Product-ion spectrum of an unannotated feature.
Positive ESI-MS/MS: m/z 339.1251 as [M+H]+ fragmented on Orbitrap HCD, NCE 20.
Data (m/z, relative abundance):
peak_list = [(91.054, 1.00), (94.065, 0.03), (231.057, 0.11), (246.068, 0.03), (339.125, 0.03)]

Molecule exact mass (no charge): 338.1186
State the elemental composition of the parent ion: C20H20ClN2O+
Determine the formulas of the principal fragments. 246.068 C14H13ClNO+, 231.057 C14H12ClO+, 91.054 C7H7+
Identify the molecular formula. C20H19ClN2O
Structure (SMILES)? Clc1cc(CNCc2cccnc2)ccc1OCc1ccccc1
